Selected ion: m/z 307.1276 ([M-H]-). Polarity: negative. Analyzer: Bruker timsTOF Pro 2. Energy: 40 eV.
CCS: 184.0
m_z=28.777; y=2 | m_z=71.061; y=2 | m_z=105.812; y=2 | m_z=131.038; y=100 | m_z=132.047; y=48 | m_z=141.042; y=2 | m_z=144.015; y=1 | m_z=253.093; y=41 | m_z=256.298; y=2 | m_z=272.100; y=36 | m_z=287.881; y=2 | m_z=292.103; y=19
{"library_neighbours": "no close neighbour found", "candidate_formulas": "C9H18F2N8S (+1.8 ppm), C16H18F2N2O2 (+4.0 ppm), C13H25ClN2O2S (+7.6 ppm), C21H18F2 (-9.0 ppm); 34 CHNOPSFCl formulas within 10 ppm", "formula": "C16H18F2N2O2", "fragments": "292.103 C15H14F2N2O2-, 131.038 C8H5NO-", "rdbe": "8", "smiles": "COc1ccc2[nH]c(C(=O)NCC3CCCC3(F)F)cc2c1"}
